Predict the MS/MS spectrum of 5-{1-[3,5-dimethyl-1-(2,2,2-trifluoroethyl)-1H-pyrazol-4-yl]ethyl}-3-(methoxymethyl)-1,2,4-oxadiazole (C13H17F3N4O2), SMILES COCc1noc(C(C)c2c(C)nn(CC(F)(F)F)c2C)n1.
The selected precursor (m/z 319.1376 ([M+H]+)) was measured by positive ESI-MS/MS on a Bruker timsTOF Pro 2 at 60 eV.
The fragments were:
80.050  12; 81.058  6; 83.011  6 C2H2F3+; 94.066  16;
104.031  9; 107.061  9; 121.077  37; 122.084  28 C7H10N2+;
124.038  46; 124.055  9; 135.093  72; 150.056  21;
164.070  6; 165.083  19; 185.090  19; 205.096  100 C9H12F3N2+
